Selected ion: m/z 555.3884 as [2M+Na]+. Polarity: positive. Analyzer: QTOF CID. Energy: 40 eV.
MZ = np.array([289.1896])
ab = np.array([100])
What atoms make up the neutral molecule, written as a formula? C15H26N2O2. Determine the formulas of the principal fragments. 289.1896 C15H26N2NaO2+.
